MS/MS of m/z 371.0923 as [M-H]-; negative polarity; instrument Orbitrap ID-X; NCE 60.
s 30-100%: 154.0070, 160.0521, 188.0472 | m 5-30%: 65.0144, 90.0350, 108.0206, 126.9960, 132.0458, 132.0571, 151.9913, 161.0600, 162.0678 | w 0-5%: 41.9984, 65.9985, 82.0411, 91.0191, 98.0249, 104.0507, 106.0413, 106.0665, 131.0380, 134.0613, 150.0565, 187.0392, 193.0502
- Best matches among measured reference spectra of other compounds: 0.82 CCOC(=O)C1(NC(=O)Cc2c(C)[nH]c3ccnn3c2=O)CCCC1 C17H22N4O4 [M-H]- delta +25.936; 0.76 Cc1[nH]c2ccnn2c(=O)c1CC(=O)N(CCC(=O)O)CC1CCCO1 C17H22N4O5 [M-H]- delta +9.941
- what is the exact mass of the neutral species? 372.0989
- MolecularFormula: C18H17ClN4O3
- Annotate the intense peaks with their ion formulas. 188.0472 C9H6N3O2-, 160.0521 C8H6N3O-, 154.0070 C7H5ClNO-
- Molecular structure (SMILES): Cc1nc2cc[nH]n2c(=O)c1CC(=O)NC1CCOc2c(Cl)cccc21
